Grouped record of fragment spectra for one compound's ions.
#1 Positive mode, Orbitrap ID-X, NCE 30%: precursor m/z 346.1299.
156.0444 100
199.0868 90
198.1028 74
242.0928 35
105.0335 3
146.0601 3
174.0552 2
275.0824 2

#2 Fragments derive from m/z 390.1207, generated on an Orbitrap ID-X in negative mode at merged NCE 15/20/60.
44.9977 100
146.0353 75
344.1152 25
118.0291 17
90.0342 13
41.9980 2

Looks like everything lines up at 345.1226 from 346.1299 as [M+H]+, 345.1225 from 390.1207 as [M+HCOO]- neutral.
Formula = C19H15N5O2
Fragments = from the [M+HCOO]- precursor, 344.1152 C19H14N5O2-; 146.0353 C7H4N3O-
Smiles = O=C(NCCn1nnc2ccccc2c1=O)c1ccc2ncccc2c1
